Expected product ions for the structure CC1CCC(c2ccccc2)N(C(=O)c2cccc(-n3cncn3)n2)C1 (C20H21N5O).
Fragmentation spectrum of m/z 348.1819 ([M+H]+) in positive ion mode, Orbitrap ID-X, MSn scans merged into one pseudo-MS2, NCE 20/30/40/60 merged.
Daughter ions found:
strong (>30%): 65.0385 [C5H5+] 82.0286 [C4H4NO+] 91.0541 [C7H7+] 115.0542 [C9H7+] 117.0697 [C9H9+] 136.0503 163.0614 190.0722 [C8H8N5O+] 348.1812 [C20H22N5O+]
medium (5-30%): 81.0695 [C6H9+] 94.0287 98.0962 [C6H12N+] 105.0697 [C8H9+] 118.0397 145.0508 [C7H5N4+] 159.1166 [C12H15+] 174.0911 [C11H12NO+] 202.0723 [C9H8N5O+]
